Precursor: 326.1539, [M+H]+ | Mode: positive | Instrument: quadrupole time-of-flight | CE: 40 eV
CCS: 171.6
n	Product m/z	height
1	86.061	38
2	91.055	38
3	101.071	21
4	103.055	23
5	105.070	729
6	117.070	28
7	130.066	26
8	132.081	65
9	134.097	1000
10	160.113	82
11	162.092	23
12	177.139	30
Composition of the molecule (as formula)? C15H23N3O3S
Product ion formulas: 160.113 C11H14N+, 134.097 C9H12N+, 132.081 C9H10N+, 105.070 C8H9+, 91.055 C7H7+, 86.061 C4H8NO+
Notable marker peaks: 91.055 = benzyl/tropylium
SMILES: C1(=O)NCCCN(S(=O)(=O)NC(C)C)C1Cc1ccccc1
